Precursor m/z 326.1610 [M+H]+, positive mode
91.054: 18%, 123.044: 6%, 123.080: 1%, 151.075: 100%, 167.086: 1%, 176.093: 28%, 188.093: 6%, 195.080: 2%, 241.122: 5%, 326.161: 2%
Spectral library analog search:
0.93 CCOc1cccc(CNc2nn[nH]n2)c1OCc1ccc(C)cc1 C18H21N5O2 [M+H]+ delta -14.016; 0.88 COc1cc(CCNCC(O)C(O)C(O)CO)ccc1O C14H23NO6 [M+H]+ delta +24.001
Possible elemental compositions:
C17H19N5O2 (-0.5 ppm), C14H28FNO2S2 (-2.5 ppm), C12H22F3N5S (-3.3 ppm), C11H25Cl2N7 (-3.5 ppm); 15 CHNOPSFCl formulas within 5 ppm
Give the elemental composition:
C17H19N5O2
Notable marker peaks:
91.054 = benzyl/tropylium
Tentative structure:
CCOc1cccc(CNc2nn[nH]n2)c1OCc1ccccc1
Instrument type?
Orbitrap ID-X
Collision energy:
NCE 20%
